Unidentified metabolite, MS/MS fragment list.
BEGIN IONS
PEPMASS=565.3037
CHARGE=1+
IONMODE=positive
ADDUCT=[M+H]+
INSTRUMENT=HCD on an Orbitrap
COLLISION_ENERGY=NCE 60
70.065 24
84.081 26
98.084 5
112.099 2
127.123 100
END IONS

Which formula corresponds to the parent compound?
C32H36N8O2
Best-matching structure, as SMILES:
c1ccc(C)nc1Cn1nc(C2CC2)c2c(NC(=O)c3cnc4cc(OCCN5CCN(C)CC5)ccn34)cccc21
